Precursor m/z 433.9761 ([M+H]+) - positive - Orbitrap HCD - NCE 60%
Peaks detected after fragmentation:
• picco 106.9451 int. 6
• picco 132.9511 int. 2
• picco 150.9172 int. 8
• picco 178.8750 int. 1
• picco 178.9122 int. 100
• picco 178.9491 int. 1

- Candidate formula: C16H11Cl2F2N3OS2
- In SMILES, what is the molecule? s1c(Cl)cc(C(=O)N2CCN(c3nc4c(F)cc(F)cc4s3)CC2)c1Cl
